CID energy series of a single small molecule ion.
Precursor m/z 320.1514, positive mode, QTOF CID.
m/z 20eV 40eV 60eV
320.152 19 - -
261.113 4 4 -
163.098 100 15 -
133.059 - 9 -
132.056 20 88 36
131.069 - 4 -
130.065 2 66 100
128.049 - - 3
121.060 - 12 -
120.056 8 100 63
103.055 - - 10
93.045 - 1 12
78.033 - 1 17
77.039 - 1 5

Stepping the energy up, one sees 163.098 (C8H11N4+) lose its lead to 130.065 (C9H8N+).
{"adduct": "[M+H]+", "formula": "C18H17N5O", "smiles": "CN(Cc1nnc2ccccn12)C(=O)Cc1c[nH]c2ccccc12"}
